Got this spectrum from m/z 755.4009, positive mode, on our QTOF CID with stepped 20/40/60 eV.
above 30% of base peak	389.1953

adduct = [2M+Na]+
formula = C21H26N4O2
fragments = 389.1953 C21H26N4NaO2+
